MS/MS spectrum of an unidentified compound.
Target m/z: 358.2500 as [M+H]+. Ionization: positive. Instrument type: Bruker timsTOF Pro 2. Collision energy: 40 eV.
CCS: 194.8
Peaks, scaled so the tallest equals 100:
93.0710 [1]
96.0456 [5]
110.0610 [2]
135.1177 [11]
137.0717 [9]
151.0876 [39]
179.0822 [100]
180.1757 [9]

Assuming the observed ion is [M+H]+, M is 358.2500 - 1.0073 = 357.2427 Da.
Note: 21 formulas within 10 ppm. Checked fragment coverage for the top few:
C18H32FN3O3 -0.1 ppm, 40%
C21H31N3O2 +3.1 ppm, 97%
C16H32ClN7 +5.5 ppm, 90%
C18H35N3O2S -6.4 ppm, 40%
Fragment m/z 110.0610 (C6H8NO+) is derivable from C21H31N3O2 only; C16H32ClN7 lacks the atoms for it.
Looks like C21H31N3O2 is the answer: fragments fit, +3.1 ppm, RDBE 8.
Assigned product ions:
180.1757 C12H22N+, loss of C9H10N2O2
179.0822 C9H11N2O2+, loss of C12H21N
151.0876 C8H11N2O+, loss of C13H21NO
137.0717 C7H9N2O+, loss of C14H23NO
135.1177 C10H15+, loss of C11H17N3O2
96.0456 C5H6NO+, loss of C16H26N2O
Product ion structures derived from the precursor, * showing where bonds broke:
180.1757 *N(CC)C1C2CC3CC(C2)CC1C3
179.0822 *C(=O)CCc1c(C)nc(C)[nH]c1=O
151.0876 *CCc1c(C)nc(C)[nH]c1=O
137.0717 *Cc1c(C)nc(C)[nH]c1=O
Assigned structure CCN(C(=O)CCc1c(C)nc(C)[nH]c1=O)C1C2CC3CC(C2)CC1C3; molecular formula C21H31N3O2.
